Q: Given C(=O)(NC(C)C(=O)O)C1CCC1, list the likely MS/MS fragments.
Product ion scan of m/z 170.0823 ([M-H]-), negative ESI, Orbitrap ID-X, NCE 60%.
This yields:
strong (over 30%): 88.0399
medium (5 to 30%): 41.9981, 98.0606
